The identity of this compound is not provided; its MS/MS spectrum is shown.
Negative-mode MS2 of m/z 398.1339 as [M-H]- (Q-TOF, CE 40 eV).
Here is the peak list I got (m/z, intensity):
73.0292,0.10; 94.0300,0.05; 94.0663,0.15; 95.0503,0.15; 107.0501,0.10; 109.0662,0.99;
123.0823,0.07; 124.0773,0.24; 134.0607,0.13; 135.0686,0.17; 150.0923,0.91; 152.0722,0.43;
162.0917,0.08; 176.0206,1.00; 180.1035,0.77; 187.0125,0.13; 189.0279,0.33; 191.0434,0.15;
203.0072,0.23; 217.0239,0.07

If [M-H]- is correct, the neutral compound is 398.1339 + 1.0073 = 399.1412 Da.
Taking C18H20F3N3O4 from the 127 candidates at 10 ppm (+1.5 ppm error, RDBE 9).
Breaking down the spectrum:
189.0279 C7H4F3N2O-, loss of C11H15NO3
180.1035 C10H14NO2-, loss of C8H5F3N2O2
176.0206 C6H3F3N2O-, loss of C12H16NO3
152.0722 C8H10NO2-, loss of C10H9F3N2O2
150.0923 C9H12NO-, loss of C9H7F3N2O3
124.0773 C7H10NO-, loss of C11H9F3N2O3
109.0662 C7H9O-, loss of C11H10F3N3O3
Fragment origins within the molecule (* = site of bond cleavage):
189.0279 *Nc1cnc(C(F)(F)F)cc1OC
180.1035 *N1CCOCC1c1ccc(CC)o1
176.0206 *Nc1cnc(C(F)(F)F)cc1O*
152.0722 *c1ccc(C2COCCN2*)o1
ID: CCc1ccc(C2COCCN2C(=O)Nc2cnc(C(F)(F)F)cc2OC)o1  FORMULA: C18H20F3N3O4
